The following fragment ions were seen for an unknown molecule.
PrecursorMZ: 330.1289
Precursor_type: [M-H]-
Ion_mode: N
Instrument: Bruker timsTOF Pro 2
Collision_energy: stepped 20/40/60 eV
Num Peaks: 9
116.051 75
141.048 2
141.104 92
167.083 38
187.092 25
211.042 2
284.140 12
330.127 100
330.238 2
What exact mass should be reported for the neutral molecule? 331.1354. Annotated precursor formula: C17H20N3O2S-. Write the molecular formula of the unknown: C17H21N3O2S. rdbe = 9. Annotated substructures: amide, thioether, benzene ring, indole. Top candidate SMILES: CC(C)CNC(=O)C1CSCN1C(=O)c1c[nH]c2ccccc12.
